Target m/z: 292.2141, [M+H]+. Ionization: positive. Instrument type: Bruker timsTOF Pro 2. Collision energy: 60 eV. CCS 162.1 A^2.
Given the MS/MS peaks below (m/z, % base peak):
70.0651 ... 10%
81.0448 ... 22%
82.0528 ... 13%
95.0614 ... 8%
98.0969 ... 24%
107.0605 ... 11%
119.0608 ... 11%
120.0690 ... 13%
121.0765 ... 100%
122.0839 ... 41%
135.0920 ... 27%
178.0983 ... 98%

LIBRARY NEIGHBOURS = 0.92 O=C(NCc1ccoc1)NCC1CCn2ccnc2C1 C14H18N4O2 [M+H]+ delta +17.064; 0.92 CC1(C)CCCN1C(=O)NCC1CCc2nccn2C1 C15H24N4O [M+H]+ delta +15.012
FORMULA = C15H25N5O
SMILES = CN1CCCC1CNC(=O)NCC1CCn2ccnc2C1
